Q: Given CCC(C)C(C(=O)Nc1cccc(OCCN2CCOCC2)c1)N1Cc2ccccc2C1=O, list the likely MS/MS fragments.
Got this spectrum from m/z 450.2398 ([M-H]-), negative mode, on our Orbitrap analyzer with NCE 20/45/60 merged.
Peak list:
41.998 <16> (CNO-)
97.065 <12> (C6H9O-)
107.037 <56> (C6H5NO-)
108.045 <33> (C6H6NO-)
114.091 <6> (C6H12NO-)
132.044 <32> (C8H6NO-)
134.024 <25> (C7H4NO2-)
200.107 <18> (C13H14NO-)
202.122 <18> (C13H16NO-)
221.128 <69> (C12H17N2O2-)
222.054 <28>
336.146 <17> (C20H20N2O3-)
450.238 <100> (C26H32N3O4-)
